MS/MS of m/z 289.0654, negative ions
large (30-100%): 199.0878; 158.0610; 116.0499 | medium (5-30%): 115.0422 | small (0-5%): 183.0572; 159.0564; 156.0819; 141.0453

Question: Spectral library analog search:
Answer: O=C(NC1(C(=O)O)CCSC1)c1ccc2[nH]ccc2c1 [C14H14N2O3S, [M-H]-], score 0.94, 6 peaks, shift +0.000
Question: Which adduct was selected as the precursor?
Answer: [M-H]-
Question: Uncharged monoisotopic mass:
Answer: 290.0725
Question: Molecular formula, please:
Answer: C14H14N2O3S
Question: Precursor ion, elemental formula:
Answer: C14H13N2O3S-
Question: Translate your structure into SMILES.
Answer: O=C(NC1(C(=O)O)CCSC1)c1cccc2[nH]ccc12
Question: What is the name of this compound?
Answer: 3-(1H-indole-4-amido)thiolane-3-carboxylic acid
Question: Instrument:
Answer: Bruker timsTOF Pro 2
Question: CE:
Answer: 40 eV
Question: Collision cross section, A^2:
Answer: 180.5
